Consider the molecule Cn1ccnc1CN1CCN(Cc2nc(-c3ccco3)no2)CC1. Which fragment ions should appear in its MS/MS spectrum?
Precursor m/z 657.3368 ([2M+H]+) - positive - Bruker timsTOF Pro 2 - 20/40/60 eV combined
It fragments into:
<peaks>
95.060 25 (C5H7N2+)
99.089 5
111.093 4 (C6H11N2+)
193.147 6 (C10H17N4+)
247.120 5 (C12H15N4O2+)
329.172 100 (C16H21N6O2+)
</peaks>
